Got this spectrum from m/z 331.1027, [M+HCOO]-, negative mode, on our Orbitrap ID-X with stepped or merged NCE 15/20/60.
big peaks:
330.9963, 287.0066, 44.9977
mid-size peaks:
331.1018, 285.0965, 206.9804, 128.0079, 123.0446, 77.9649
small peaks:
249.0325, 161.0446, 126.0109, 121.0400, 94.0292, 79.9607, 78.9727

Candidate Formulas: C14H17ClF2N2 (-1.2 ppm), C10H10N10O (+2.1 ppm), C13H18O7 (-2.6 ppm), C8H15N8O2P (-3.7 ppm); 16 CHNOPSFCl formulas within 5 ppm
Formula: C13H18O7
Fragments: 285.0965 C13H17O7-; 161.0446 C6H9O5-; 123.0446 C7H7O2-; 44.9977 CHO2-
Groups: alcohol; glycoside; benzene ring
Smiles: OCc1ccc(OC2OC(CO)C(O)C(O)C2O)cc1
Name: Gastrodin
